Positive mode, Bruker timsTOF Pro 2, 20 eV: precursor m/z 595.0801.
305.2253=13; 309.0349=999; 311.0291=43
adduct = [2M+Na]+
neutral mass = 286.0446
formula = C11H14N2O3S2
rdbe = 6
